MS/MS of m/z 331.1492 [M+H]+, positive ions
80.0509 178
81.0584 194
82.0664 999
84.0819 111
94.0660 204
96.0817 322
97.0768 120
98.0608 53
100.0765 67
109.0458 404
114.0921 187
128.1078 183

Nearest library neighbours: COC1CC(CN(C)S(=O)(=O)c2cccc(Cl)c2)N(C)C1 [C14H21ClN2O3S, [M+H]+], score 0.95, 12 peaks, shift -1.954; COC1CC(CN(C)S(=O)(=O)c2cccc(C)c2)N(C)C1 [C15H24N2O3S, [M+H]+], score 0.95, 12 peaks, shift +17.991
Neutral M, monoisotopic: 330.1413
Candidate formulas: C15H23FN2O3S (+1.8 ppm), C13H28FO4PS (-3.2 ppm), C26H18 (+3.3 ppm), C12H22ClF3N4O (-4.5 ppm), C10H18N8O5 (+5.8 ppm); 59 CHNOPSFCl formulas within 10 ppm
What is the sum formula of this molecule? C15H23FN2O3S
What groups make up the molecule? methoxy; tertiary amine; sulfonamide; benzene ring; pyrrolidine; aryl fluoride
Structure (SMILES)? COC1CC(CN(C)S(=O)(=O)c2cc(C)cc(F)c2)N(C)C1
Instrument: Bruker timsTOF Pro 2
CE: 60 eV
Collision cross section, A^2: 172.3
